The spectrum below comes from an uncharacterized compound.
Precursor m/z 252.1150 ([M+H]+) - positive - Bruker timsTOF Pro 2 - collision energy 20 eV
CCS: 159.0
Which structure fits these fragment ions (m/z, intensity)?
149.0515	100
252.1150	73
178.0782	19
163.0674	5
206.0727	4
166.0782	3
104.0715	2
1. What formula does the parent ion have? C12H15FN3O2+
2. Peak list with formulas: 206.0727 C10H9FN3O+; 178.0782 C9H9FN3+; 166.0782 C8H9FN3+; 149.0515 C8H6FN2+
3. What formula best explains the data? C12H14FN3O2
4. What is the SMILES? CCOCC(=O)NCc1nc2cc(F)ccc2[nH]1
